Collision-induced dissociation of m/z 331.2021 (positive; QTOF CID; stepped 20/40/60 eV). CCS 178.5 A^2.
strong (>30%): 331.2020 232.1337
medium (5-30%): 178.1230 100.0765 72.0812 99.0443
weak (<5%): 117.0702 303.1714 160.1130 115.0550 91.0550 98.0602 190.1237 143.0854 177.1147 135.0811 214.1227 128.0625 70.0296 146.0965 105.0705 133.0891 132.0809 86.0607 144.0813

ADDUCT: [M+H]+
CANDIDATE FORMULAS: C19H26N2O3 (+1.5 ppm), C17H31O4P (-3.6 ppm), C19H29ClF2 (+6.8 ppm); 25 CHNOPSFCl formulas within 10 ppm
FORMULA: C19H26N2O3
RDBE: 8
SMILES: c1ccccc1C1(C)CN(C(=O)C2CN(C3CCOC3)C2)CCO1
